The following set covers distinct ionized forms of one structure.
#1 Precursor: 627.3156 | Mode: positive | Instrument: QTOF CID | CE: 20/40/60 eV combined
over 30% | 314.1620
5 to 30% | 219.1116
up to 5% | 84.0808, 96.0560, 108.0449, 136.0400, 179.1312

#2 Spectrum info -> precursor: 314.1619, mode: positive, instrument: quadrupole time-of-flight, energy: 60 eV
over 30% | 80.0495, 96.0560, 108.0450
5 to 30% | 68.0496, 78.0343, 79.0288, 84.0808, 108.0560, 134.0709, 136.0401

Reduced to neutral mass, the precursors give 313.1542 from 627.3156 as [2M+H]+, 313.1546 from 314.1619 as [M+H]+.
Question: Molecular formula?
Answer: C16H19N5O2
Question: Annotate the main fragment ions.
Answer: from the [2M+H]+ precursor, 314.1620 C16H20N5O2+; 219.1116 C12H15N2O2+; 136.0400 C7H6NO2+; 108.0449 C6H6NO+
Question: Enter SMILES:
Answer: O=C(c1cc(C2CC2)no1)N1CCC(Nc2cccnn2)CC1
